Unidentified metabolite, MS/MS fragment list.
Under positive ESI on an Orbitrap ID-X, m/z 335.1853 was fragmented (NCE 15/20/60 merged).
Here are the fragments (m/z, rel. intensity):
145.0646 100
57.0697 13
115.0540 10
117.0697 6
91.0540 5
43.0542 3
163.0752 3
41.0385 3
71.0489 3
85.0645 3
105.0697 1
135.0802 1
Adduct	[M+H]+
Formula	C19H26O5
Smiles	CCC(C)C(=O)Oc1cc(C)ccc1C1(COC(=O)C(C)C)CO1
